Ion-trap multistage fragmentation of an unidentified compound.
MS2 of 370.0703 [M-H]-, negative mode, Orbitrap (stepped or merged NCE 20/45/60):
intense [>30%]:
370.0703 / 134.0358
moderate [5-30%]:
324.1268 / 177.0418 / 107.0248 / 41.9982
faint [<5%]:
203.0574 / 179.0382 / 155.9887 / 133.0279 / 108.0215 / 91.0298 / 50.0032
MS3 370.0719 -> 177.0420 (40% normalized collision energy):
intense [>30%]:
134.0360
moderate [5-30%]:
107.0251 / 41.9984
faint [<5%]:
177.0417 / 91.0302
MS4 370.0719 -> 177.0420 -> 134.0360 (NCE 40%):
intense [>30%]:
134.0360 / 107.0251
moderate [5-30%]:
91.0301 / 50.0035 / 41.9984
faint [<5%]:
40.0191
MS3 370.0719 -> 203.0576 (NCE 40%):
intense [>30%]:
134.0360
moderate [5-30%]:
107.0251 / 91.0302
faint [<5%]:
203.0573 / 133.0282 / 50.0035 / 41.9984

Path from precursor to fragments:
C17H13ClN5O3- -(C10H8ClNO)-> C7H5N4O2- -(CHNO)-> C6H4N3O-
C17H13ClN5O3- -(C8H6ClNO)-> C9H7N4O2-
Formula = C17H14ClN5O3
Smiles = O=C(NC1CCN(c2cccc(Cl)c2)C1=O)c1ccc2[nH]c(=O)[nH]c2n1
Name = N-[1-(3-chlorophenyl)-2-oxopyrrolidin-3-yl]-2-oxo-1H,2H,3H-imidazo[4,5-b]pyridine-5-carboxamide
